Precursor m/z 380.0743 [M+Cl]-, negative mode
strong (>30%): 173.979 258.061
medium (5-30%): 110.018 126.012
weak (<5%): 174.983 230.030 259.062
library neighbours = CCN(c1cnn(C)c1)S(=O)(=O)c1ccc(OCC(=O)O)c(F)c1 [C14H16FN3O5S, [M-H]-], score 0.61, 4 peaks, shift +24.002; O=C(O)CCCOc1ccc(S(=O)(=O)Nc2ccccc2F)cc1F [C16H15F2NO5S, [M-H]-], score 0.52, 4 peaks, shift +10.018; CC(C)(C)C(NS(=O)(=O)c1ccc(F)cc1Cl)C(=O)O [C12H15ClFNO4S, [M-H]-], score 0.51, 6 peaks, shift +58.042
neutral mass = 345.1046
formula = C15H20FNO5S
fragments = 258.061 C11H13FNO3S-
name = 4-{4-[cyclobutyl(methyl)sulfamoyl]-2-fluorophenoxy}butanoic acid
smiles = CN(C1CCC1)S(=O)(=O)c1ccc(OCCCC(=O)O)c(F)c1
instrument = Bruker timsTOF Pro 2
collision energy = 40 eV
ccs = 179.4
